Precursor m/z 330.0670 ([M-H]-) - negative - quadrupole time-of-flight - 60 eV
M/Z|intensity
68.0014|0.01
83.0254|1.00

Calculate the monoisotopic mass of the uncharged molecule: 331.0739. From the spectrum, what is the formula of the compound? C14H13N5O3S. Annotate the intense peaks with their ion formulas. 83.0254 C3H3N2O-. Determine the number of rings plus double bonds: 11. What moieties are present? amide, methoxy, benzene ring. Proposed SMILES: COc1ccccc1C(NC(=O)c1cnns1)c1noc(C)n1.
